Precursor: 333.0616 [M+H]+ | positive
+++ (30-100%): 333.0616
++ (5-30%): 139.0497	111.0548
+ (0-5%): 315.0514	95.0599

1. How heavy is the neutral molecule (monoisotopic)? 332.0543
2. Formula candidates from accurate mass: C15H10F2N4OS (0.0 ppm), C15H16ClF2O2P (-0.4 ppm), C11H14Cl2N6O2 (-3.6 ppm), C12H16F4O2S2 (+4.6 ppm); 51 CHNOPSFCl formulas within 5 ppm
3. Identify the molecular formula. C15H10F2N4OS
4. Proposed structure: Cc1cncc(C(=O)Nc2nc(-c3ccc(F)cc3F)cs2)n1
5. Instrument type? Orbitrap ID-X
6. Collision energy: 20% (normalized)
